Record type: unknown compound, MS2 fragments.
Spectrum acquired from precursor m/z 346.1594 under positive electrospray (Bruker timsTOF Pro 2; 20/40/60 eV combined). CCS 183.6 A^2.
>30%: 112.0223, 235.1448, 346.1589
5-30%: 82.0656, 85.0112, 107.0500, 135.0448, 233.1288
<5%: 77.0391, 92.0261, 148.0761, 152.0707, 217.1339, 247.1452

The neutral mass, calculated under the [M+H]+ assumption, is 346.1594 - 1.0073 = 345.1521 Da.
Taking C18H23N3O2S from the 58 candidates at 10 ppm (+3.0 ppm error, RDBE 9).
Working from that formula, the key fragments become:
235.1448 C13H19N2O2+, loss of C5H5NS
233.1288 C13H17N2O2+, loss of C5H7NS
135.0448 C8H7O2+, loss of C10H17N3S; methylenedioxybenzyl or methoxybenzoyl
112.0223 C5H6NS+, loss of C13H18N2O2
107.0500 C7H7O+, loss of C11H17N3OS
82.0656 C5H8N+, loss of C13H16N2O2S
77.0391 C6H5+, loss of C12H19N3O2S; phenyl
What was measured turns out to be COc1cccc(C(=O)N(Cc2scnc2C)CC2CCNC2)c1, i.e. C18H23N3O2S.
